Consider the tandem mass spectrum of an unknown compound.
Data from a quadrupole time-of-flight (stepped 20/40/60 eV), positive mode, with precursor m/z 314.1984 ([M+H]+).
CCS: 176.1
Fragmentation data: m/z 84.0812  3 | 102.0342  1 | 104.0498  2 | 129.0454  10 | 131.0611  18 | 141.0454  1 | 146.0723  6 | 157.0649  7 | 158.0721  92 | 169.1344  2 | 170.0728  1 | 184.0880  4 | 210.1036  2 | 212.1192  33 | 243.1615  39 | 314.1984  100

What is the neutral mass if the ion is [M+H]+? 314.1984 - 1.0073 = 313.1911 Da.
We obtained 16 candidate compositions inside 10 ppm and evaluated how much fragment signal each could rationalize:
C15H28N3O2P -2.5 ppm, 21%
C17H23N5O +2.8 ppm, 100%
C16H28ClN3O -3.1 ppm, 20%
C9H27N7O3S +4.8 ppm, 41%
C12H23F4N5 +6.9 ppm, 39%
The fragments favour C17H23N5O (+2.8 ppm; RDBE 9).
Formulas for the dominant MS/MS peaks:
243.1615 C14H19N4+, loss of C3H5NO
212.1192 C13H14N3+, loss of C4H10N2O
184.0880 C11H10N3+, loss of C6H14N2O
158.0721 C9H8N3+, loss of C8H16N2O
146.0723 C8H8N3+, loss of C9H16N2O
131.0611 C8H7N2+, loss of C9H17N3O
129.0454 C8H5N2+, loss of C9H19N3O
Structure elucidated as CCNC(=O)N(C)C1CCN(c2ncnc3ccccc23)CC1; its formula is C17H23N5O.
